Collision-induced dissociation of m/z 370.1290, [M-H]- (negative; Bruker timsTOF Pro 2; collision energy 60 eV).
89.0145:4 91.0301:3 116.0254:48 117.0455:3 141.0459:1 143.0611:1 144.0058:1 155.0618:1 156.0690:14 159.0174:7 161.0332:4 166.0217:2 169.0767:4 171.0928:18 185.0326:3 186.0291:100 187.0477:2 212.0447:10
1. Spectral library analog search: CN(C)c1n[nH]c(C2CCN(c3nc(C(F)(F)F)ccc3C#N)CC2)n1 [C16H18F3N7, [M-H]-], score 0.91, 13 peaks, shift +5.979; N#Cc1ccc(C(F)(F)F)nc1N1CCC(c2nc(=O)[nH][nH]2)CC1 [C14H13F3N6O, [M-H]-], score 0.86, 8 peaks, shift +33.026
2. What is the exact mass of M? 371.1358
3. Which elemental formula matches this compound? C19H16F3N5
4. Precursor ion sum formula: C19H15F3N5-
5. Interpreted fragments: 212.0447 C9H5F3N3-; 186.0291 C7H3F3N3-; 185.0326 C8H4F3N2-; 171.0928 C11H11N2-; 169.0767 C11H9N2-; 161.0332 C6H4F3N2-; 159.0174 C6H2F3N2-; 116.0254 C6H2N3-
6. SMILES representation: N#Cc1ccc(C(F)(F)F)nc1N1CCC(c2nc3ccccc3[nH]2)CC1
